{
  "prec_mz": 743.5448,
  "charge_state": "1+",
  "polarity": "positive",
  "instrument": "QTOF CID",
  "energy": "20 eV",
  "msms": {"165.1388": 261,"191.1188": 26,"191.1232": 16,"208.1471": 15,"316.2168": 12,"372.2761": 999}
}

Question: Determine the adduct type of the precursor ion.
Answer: [2M+H]+
Question: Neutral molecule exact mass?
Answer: 371.2685
Question: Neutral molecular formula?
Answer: C21H33N5O
Question: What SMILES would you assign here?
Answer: C(C)(NCc1ccc(N2CCOC(C)C2)nc1)c1cnn(C(C)(C)C)c1C
Question: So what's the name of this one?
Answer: [1-(1-tert-butyl-5-methyl-1H-pyrazol-4-yl)ethyl]({[6-(2-methylmorpholin-4-yl)pyridin-3-yl]methyl})amine
